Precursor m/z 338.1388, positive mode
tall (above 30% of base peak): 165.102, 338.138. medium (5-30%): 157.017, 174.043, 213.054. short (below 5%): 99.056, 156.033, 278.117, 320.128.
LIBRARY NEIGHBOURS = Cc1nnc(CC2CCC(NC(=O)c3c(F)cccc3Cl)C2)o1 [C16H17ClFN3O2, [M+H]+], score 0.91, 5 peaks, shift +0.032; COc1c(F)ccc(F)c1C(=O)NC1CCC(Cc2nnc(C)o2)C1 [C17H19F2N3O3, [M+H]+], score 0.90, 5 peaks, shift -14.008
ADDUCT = [M+H]+
NEUTRAL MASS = 337.1306
FORMULA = C15H20ClN5O2
SMILES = Cc1nnc(CC2CCC(NC(=O)c3nn(C)c(C)c3Cl)C2)o1
INSTRUMENT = Bruker timsTOF Pro 2
COLLISION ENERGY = 20 eV
CCS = 175.1
